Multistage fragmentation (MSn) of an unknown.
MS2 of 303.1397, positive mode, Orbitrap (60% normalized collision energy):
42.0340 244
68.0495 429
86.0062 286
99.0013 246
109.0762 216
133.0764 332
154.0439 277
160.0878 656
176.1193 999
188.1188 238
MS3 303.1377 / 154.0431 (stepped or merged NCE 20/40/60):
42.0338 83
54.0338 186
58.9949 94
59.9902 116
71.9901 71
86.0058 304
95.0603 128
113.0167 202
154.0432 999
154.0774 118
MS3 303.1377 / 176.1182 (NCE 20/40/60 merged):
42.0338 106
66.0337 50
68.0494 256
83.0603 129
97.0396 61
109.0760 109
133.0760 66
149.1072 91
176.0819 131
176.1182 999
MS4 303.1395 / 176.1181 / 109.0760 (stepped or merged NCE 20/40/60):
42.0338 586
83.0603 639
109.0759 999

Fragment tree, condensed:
C14H19N6S+, minus C8H11N3 gives C6H8N3S+
C14H19N6S+, minus C4H5N3S gives C10H14N3+
1. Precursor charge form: [M+H]+
2. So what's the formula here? C14H18N6S
3. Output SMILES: Cc1cc(NC2CN(c3nnc(C)s3)C2)nc(C2CC2)n1
